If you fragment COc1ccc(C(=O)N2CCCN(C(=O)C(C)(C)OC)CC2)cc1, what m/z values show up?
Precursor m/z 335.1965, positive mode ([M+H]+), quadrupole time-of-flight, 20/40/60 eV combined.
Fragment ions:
<moz>73.0658 77.0396 92.0264 107.0499 135.0451 235.1450 303.1713 335.1972</moz>
<y>0.04 0.10 0.04 0.07 1.00 0.05 0.15 0.03</y>
<ann>"C4H9O+" "C6H5+" "C6H4O+" "C7H7O+" "C8H7O2+" "C13H19N2O2+" "C17H23N2O3+" "C18H27N2O4+"</ann>
CCS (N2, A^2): 176.3
